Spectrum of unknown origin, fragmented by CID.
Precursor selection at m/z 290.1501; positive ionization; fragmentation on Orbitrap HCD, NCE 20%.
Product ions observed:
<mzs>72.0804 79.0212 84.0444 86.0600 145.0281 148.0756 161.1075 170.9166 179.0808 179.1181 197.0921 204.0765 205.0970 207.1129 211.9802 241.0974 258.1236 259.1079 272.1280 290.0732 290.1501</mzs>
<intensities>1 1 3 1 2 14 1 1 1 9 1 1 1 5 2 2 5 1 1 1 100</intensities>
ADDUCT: [M+H]+
FORMULA: C15H19N3O3
SMILES: CN(C(=O)C1CCC(=O)N1)C1CCOC1c1cccnc1
